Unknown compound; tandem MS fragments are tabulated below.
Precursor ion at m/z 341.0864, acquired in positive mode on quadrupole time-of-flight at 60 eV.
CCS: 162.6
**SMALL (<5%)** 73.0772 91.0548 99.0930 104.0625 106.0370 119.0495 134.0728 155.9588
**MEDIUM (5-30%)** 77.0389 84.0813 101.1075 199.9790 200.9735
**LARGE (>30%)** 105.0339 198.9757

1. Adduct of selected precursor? [M+H]+
2. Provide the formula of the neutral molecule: C15H21BrN2O2
3. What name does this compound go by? 3-(3-bromo-4-methoxyphenyl)-1-(1,4-diazepan-1-yl)propan-1-one
4. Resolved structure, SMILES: COc1ccc(CCC(=O)N2CCCNCC2)cc1Br
